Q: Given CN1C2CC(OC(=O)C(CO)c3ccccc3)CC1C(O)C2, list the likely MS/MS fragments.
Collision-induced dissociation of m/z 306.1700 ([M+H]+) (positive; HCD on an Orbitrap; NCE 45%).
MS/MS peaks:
[44.049 2] <C2H6N+>
[58.065 6] <C3H8N+>
[79.054 5] <C6H7+>
[81.069 5] <C6H9+>
[82.065 8] <C5H8N+>
[83.049 2] <C5H7O+>
[91.054 12] <C7H7+>
[94.065 3] <C6H8N+>
[97.088 5] <C6H11N+>
[103.054 6] <C8H7+>
[109.064 4] <C7H9O+>
[121.064 8] <C8H9O+>
[122.096 20] <C8H12N+>
[140.107 100] <C8H14NO+>
[158.117 3] <C8H16NO2+>
[306.170 7] <C17H24NO4+>
